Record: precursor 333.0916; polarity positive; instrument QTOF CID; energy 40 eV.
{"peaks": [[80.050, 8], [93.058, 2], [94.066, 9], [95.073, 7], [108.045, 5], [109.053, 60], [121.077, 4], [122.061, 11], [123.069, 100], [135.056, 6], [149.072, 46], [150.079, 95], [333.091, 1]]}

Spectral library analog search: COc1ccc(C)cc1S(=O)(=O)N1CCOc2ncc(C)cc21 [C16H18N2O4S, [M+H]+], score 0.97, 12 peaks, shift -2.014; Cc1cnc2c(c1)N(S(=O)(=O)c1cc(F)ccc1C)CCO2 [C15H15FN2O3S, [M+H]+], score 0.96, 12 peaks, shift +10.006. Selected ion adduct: [M+H]+. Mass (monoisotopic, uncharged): 332.0831. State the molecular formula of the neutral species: C16H16N2O4S. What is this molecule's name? 1-(2,3-dihydro-1-benzofuran-7-sulfonyl)-7-methyl-1H,2H,3H-pyrido[2,3-b][1,4]oxazine. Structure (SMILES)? Cc1cnc2c(c1)N(S(=O)(=O)c1cccc3c1OCC3)CCO2.
